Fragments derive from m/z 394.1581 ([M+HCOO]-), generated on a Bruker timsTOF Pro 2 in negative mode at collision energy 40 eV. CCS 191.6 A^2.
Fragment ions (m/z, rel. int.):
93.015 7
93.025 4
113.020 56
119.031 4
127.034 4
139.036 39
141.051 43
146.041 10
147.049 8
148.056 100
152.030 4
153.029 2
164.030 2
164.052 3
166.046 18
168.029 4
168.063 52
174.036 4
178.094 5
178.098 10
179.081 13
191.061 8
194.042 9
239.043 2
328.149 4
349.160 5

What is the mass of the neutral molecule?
349.1602
Label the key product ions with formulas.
168.063 C9H8F2N-; 148.056 C9H7FN-; 113.020 C6H3F2-
How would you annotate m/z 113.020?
C6H3F2-
Proposed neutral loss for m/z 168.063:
C10H14N2O4
Molecular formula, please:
C18H21F2N3O2
Substructures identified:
urea; benzene ring; aryl fluoride
Any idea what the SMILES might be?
Cc1noc(C)c1CC(C)NC(=O)N1CCc2c(F)ccc(F)c2C1
